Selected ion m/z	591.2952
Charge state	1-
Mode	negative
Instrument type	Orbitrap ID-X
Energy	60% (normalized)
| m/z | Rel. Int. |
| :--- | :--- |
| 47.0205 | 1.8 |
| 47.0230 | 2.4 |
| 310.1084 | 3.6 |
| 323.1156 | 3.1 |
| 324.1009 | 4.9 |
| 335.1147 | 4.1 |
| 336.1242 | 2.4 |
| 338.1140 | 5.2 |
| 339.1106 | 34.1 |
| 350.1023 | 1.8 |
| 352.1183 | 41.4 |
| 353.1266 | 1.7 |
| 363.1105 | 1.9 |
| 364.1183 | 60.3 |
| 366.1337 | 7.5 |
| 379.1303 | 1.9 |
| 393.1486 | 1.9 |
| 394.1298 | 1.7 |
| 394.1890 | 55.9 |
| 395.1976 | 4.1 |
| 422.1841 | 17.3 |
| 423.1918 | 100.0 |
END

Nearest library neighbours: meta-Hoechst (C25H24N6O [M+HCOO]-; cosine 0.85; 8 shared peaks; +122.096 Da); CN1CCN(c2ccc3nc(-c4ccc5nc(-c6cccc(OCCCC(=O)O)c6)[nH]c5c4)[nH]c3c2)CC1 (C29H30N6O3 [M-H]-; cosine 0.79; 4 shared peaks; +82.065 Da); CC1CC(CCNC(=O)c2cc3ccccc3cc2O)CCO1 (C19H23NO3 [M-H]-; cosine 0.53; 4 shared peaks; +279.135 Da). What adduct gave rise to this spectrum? [M-H]-. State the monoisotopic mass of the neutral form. 592.3023. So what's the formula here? C32H36N10O2. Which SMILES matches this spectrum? N(CCCN=[N+]=[N-])C(=O)CCCOc1cccc(-c2nc3ccc(-c4nc5ccc(N6CCN(C)CC6)cc5[nH]4)cc3[nH]2)c1. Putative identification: Targapremir-210.
